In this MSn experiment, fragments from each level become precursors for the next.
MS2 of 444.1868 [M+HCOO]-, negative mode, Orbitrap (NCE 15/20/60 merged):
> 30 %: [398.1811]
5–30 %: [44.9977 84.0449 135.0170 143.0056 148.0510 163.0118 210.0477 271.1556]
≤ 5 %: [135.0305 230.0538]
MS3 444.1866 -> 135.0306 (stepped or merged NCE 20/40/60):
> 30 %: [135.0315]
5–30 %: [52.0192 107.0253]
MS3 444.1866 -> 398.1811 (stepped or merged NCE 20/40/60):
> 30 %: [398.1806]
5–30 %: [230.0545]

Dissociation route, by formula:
C19H25F3N5O4- -(CH2O2)-> C18H23F3N5O2-
What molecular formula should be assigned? C18H24F3N5O2. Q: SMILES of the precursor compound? O=C(Nc1cn(CC(F)(F)F)nc1C1CC1)N1CCC(N2CCCC2=O)CC1.
